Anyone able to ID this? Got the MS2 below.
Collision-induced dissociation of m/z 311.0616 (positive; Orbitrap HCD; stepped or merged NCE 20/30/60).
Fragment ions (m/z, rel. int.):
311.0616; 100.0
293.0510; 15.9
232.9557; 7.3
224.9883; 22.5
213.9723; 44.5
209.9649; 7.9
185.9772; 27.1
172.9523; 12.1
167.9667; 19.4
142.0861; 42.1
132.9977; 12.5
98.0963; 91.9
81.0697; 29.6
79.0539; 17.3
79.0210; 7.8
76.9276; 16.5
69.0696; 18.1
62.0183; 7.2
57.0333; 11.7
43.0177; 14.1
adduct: [M+H]+
formula: C14H15ClN2O2S
smiles: O=C(c1nc2cc(Cl)ccc2s1)N1CCC(CO)CC1
name: [1-(5-chloro-1,3-benzothiazole-2-carbonyl)piperidin-4-yl]methanol
